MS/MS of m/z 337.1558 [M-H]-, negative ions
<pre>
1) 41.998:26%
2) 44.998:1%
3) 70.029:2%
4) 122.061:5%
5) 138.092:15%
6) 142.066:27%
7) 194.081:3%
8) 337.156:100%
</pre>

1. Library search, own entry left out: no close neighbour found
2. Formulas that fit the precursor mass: C20H22N2O3 (+0.1 ppm), C11H24FN6O3P (-0.2 ppm), C18H27O4P (-4.8 ppm); 22 CHNOPSFCl formulas within 5 ppm
3. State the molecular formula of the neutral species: C20H22N2O3
4. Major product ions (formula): 142.066 C10H8N-; 138.092 C8H12NO-; 122.061 C7H8NO-; 41.998 CNO-
5. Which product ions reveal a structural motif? 41.998 = cyanate
6. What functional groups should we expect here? carboxylic acid, amide, benzene ring, pyridine
7. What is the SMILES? O=C(O)C12CCC(C(=O)NCCc3cnc4ccccc4c3)(CC1)C2
8. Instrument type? Orbitrap ID-X
9. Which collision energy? merged NCE 20/45/60
